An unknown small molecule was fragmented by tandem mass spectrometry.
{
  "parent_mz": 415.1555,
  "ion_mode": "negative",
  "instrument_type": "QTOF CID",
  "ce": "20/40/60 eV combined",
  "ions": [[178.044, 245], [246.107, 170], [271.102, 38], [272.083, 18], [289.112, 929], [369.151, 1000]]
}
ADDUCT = [M+HCOO]-
FORMULA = C18H22N6OS
SMILES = Cc1sc2ncnc(N3CCC(C(=O)NCc4c[nH]cn4)CC3)c2c1C
NAME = 1-{5,6-dimethylthieno[2,3-d]pyrimidin-4-yl}-N-[(1H-imidazol-4-yl)methyl]piperidine-4-carboxamide
